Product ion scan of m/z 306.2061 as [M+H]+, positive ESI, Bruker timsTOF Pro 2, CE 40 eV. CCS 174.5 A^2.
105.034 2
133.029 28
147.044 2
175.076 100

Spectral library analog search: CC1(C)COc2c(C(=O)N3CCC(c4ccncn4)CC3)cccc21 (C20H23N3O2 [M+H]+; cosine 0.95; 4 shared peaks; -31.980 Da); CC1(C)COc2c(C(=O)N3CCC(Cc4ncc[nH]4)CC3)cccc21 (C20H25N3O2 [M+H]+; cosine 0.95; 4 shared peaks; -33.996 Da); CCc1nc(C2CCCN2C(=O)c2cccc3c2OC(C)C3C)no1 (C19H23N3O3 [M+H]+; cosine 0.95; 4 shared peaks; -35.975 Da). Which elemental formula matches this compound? C18H27NO3. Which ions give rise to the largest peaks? 175.076 C11H11O2+; 133.029 C8H5O2+. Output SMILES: CC(C)C(NC(=O)c1cccc2c1OCC2(C)C)C(C)(C)O.
